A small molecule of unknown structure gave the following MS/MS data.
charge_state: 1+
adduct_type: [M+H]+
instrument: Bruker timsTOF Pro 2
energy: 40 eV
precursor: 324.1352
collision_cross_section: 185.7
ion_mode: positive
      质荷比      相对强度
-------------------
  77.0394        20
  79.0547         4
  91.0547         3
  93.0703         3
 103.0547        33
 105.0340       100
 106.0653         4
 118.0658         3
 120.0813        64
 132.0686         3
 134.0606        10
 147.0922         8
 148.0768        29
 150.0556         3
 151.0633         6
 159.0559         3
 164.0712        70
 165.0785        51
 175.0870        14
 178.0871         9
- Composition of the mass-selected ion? C18H18N3O3+
- m/z 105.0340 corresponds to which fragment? C7H5O+
- Formula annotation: C18H17N3O3
- how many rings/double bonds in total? 12
- Canonical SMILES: CN(C)c1cccc(C(=O)OCc2nnc(-c3ccccc3)o2)c1
- Which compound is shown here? (5-phenyl-1,3,4-oxadiazol-2-yl)methyl 3-(dimethylamino)benzoate
